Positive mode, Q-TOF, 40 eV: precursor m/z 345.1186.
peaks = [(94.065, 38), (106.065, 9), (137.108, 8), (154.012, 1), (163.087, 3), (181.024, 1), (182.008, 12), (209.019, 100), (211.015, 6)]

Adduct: [M+H]+
Fragments: 209.019 C9H6FN2OS+, 137.108 C8H13N2+, 106.065 C7H8N+, 94.065 C6H8N+
Formula: C17H17FN4OS
Smiles: Cc1c(F)ccc2sc(NC(=O)N(C)CCc3ccccn3)nc12
Name: 3-(5-fluoro-4-methyl-1,3-benzothiazol-2-yl)-1-methyl-1-[2-(pyridin-2-yl)ethyl]urea
